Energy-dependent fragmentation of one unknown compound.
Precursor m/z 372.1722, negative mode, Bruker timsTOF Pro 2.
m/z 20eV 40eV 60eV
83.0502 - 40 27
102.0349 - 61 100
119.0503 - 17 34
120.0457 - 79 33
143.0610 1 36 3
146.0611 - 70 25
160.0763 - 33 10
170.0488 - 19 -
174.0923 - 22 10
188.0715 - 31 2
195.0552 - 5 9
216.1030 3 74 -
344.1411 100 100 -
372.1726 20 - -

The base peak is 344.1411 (C21H18N3O2-) when the collision energy is low and 102.0349 (C7H4N-) when it is high.
{"adduct": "[M-H]-", "fragments": "344.1411 C21H18N3O2-, 188.0715 C11H10NO2-, 174.0923 C11H12NO-, 170.0488 C10H6N2O-, 160.0763 C10H10NO-, 146.0611 C9H8NO-, 143.0610 C9H7N2-, 120.0457 C7H6NO-", "formula": "C23H23N3O2", "smiles": "N#Cc1ccc(C2(NC(=O)C3CCN(C(=O)c4ccccc4)C3)CCC2)cc1"}
